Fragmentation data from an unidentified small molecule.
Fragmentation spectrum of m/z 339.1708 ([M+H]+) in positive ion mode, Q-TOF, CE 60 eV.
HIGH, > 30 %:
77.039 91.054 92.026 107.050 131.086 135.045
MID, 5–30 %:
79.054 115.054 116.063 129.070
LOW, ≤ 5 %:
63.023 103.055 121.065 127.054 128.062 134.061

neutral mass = 338.1630
precursor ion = C20H23N2O3+
fragments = 135.045 C8H7O2+, 131.086 C10H11+, 107.050 C7H7O+, 91.054 C7H7+, 77.039 C6H5+
diagnostic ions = 135.045 = methylenedioxybenzyl or methoxybenzoyl; 91.054 = benzyl/tropylium; 77.039 = phenyl
formula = C20H22N2O3
rdbe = 11
groups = amide, methoxy, benzene ring
smiles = O=C(CNC(=O)c1cccc(OC)c1)NC1(C)Cc2ccccc2C1
name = 2-[(3-methoxyphenyl)formamido]-N-(2-methyl-2,3-dihydro-1H-inden-2-yl)acetamide
